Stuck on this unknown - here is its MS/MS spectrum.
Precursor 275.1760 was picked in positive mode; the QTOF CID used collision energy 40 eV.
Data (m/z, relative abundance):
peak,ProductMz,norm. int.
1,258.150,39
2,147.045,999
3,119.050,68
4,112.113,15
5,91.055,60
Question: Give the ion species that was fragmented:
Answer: [M+H]+
Question: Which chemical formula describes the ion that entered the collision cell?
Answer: C16H23N2O2+
Question: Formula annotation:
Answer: C16H22N2O2
Question: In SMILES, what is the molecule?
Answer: C1CCC(C)C(CN)N1C(=O)c1ccc2c(c1)CCO2
Question: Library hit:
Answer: 1-[1-(2,3-dihydro-1-benzofuran-5-carbonyl)-3-methylpiperidin-2-yl]methanamine
